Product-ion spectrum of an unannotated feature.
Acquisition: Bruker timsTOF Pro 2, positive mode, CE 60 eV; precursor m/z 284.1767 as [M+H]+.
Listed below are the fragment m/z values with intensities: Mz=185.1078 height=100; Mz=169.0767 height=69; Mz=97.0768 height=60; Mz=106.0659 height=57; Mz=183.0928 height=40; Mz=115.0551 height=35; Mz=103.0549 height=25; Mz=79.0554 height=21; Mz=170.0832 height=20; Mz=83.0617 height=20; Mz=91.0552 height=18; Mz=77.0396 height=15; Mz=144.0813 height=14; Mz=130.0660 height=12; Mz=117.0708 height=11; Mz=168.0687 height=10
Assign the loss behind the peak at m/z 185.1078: C5H9NO. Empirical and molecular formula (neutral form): C17H21N3O. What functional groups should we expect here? amide, benzene ring, imidazole. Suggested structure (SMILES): Cn1ccnc1CC(NC(=O)C1CCC1)c1ccccc1. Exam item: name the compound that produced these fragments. N-[2-(1-methyl-1H-imidazol-2-yl)-1-phenylethyl]cyclobutanecarboxamide.
